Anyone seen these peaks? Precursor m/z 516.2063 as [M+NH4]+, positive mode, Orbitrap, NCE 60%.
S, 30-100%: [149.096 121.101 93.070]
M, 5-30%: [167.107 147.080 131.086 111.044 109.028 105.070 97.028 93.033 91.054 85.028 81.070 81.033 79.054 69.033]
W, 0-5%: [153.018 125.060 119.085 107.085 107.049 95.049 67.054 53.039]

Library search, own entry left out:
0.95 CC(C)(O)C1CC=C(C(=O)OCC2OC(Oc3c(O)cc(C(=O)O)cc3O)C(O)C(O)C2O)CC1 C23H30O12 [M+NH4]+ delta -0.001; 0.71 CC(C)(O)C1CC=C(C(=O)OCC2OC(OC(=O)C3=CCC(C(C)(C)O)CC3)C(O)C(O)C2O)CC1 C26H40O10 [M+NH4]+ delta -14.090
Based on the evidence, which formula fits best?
C23H30O12
IHD?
9
Can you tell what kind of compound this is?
Phenylpropanoids and polyketides > Tannins > Hydrolyzable tannins
Which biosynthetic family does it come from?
Shikimates and Phenylpropanoids > Phenolic acids (C6-C1)
Structure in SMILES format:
CC(C)(O)C1CC=C(C(=O)OCC2OC(Oc3cc(C(=O)O)cc(O)c3O)C(O)C(O)C2O)CC1
Identity:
cypellocarpin A
Anyone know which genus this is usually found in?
Eucalyptus
